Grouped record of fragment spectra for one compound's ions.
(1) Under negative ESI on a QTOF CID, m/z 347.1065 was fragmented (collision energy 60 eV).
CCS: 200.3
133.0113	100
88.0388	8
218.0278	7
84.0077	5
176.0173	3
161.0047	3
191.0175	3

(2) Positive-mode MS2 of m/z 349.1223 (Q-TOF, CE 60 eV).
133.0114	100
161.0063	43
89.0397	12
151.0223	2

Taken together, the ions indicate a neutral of 348.1138 from 347.1065 as [M-H]-; 348.1150 from 349.1223 as [M+H]+.
formula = C17H20N2O4S
fragments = from the [M+H]+ precursor, 161.0063 C9H5OS+; 133.0114 C8H5S+
smiles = CN(CC(=O)O)CC1CN(C(=O)c2ccc3sccc3c2)CCO1
name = 2-({[4-(1-benzothiophene-5-carbonyl)morpholin-2-yl]methyl}(methyl)amino)acetic acid
